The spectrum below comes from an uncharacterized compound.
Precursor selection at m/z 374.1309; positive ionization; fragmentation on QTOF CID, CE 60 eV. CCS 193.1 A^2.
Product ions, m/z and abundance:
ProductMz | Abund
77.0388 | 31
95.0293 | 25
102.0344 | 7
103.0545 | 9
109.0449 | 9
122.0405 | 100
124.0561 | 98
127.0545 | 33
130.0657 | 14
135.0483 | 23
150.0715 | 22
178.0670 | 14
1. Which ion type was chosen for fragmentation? [M+H]+
2. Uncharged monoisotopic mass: 373.1227
3. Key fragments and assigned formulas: 127.0545 C10H7+, 124.0561 C7H7FN+, 122.0405 C7H5FN+, 95.0293 C6H4F+, 77.0388 C6H5+
4. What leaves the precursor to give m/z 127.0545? C12H10FN3O2
5. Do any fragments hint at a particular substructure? 109.0449 = fluorobenzyl; 77.0388 = phenyl
6. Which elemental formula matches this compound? C22H16FN3O2
7. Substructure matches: lactam, benzene ring, aryl fluoride
8. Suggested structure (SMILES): O=C1CC(c2nc(-c3ccc4ccccc4c3)no2)CN1c1ccccc1F
